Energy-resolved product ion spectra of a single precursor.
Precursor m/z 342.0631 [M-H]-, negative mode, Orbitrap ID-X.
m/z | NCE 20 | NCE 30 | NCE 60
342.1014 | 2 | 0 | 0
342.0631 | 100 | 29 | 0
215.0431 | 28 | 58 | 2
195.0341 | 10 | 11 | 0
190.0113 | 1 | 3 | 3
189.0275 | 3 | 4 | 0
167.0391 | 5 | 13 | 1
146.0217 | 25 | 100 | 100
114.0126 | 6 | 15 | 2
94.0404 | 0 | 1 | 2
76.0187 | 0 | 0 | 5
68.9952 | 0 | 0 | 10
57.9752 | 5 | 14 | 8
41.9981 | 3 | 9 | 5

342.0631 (C13H11F3N5OS-) rules the low-energy spectrum, and 146.0217 (C6H3F3N-) rules the high-energy one.
Fragments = 195.0341 C7H7N4OS-; 167.0391 C6H7N4S-; 146.0217 C6H3F3N-; 114.0126 C3H4N3S-; 68.9952 CF3-
Formula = C13H12F3N5OS
Smiles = Cc1nnc(N2CC(NC(=O)c3ccc(C(F)(F)F)nc3)C2)s1
